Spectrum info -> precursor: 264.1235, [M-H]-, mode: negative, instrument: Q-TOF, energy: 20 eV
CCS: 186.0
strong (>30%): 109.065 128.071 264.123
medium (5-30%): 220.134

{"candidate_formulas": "C14H19NO4 (-2.4 ppm), C15H20FNS (+2.7 ppm), C7H16F5N5 (-6.8 ppm), C12H24FNS2 (-10.0 ppm); 14 CHNOPSFCl formulas within 10 ppm", "formula": "C14H19NO4", "fragments": "220.134 C13H18NO2-, 128.071 C6H10NO2-, 109.065 C7H9O-", "neutral_losses": "CO2 (carbon dioxide) to 220.134", "smiles": "c1(CCC(=O)N2CCCC(C(=O)O)C2)ccc(C)o1"}
